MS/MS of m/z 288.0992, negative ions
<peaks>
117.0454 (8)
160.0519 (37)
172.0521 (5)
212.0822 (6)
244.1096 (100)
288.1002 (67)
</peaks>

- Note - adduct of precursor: [M-H]-
- So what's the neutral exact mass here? 289.1063
- Proposed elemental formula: C14H15N3O4
- Which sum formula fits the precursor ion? C14H14N3O4-
- Interpreted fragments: 244.1096 C13H14N3O2-; 212.0822 C12H10N3O-; 172.0521 C9H6N3O-; 160.0519 C8H6N3O-; 117.0454 C7H5N2-
- Inferred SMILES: COC1(C(=O)O)CCN(C(=O)c2ccc3[nH]ncc3c2)C1
- Instrument: Bruker timsTOF Pro 2
- Energy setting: 20 eV
- CCS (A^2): 172.6
